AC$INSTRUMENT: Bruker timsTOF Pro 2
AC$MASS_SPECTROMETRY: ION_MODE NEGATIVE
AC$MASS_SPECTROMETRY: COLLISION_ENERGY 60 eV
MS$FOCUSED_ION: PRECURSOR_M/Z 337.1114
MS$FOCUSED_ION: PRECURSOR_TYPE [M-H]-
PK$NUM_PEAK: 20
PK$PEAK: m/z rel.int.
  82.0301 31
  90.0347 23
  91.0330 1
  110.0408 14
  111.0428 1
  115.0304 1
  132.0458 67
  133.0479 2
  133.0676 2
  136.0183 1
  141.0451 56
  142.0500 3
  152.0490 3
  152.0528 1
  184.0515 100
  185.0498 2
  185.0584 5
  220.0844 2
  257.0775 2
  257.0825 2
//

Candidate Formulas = C18H15FN4O2 (+2.3 ppm), C10H22N6O3S2 (-2.4 ppm), C8H21F2N4O6P (+5.9 ppm), C14H24Cl2N2O3 (+6.7 ppm), C9H22F3N4O2PS (+9.9 ppm); 75 CHNOPSFCl formulas within 10 ppm
Formula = C18H15FN4O2
Fragments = 184.0515 C10H6N3O-, 141.0451 C9H5N2-, 132.0458 C8H6NO-, 110.0408 C6H5FN-, 90.0347 C6H4N-
Smiles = CC(=O)Nc1ccc(F)c(C(=O)Nc2cccc(-c3ncc[nH]3)c2)c1
